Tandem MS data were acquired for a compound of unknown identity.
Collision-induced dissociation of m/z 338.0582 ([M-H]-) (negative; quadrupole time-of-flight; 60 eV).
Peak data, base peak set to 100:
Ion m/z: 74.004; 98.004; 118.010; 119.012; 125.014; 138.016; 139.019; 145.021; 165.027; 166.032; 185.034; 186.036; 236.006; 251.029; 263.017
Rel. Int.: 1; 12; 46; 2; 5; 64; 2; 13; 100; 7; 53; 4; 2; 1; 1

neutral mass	339.0653
precursor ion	C15H11F3N3OS-
fragments	138.016 C7H2F2N-, 118.010 C7HFN-
formula	C15H12F3N3OS
rdbe	10
groups	pyridine; thiophene; pyrimidine; trifluoromethyl
smiles	CCc1cc2c(=O)[nH]c(Cc3ccc(C(F)(F)F)cn3)nc2s1
name	6-ethyl-2-{[5-(trifluoromethyl)pyridin-2-yl]methyl}-3H,4H-thieno[2,3-d]pyrimidin-4-one
